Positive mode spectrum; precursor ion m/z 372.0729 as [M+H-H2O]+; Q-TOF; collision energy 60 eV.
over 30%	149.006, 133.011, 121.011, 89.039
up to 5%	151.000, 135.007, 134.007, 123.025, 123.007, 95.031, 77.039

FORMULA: C19H19NO4S2
SMILES: O=C(O)CCC(Cc1ccccc1)NS(=O)(=O)c1csc2ccccc12
